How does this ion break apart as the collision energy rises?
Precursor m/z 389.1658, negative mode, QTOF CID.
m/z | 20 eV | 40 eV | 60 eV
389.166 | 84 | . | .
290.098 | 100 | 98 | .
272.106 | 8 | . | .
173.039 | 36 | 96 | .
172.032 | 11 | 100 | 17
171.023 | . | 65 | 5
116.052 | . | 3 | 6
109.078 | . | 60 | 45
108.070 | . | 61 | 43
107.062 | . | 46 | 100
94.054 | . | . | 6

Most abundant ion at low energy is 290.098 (C14H16N3O2S-); at high energy it is 107.062 (C6H7N2-).
PRECURSOR_TYPE:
[M-H]-
Which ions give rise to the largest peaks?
290.098 C14H16N3O2S-; 173.039 C6H9N2O2S-; 171.023 C6H7N2O2S-; 109.078 C6H9N2-; 108.070 C6H8N2-; 107.062 C6H7N2-
What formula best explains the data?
C19H26N4O3S
What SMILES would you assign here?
CCC(C)NC(=O)Cn1nc(C)c(S(=O)(=O)N2CCc3ccccc32)c1C
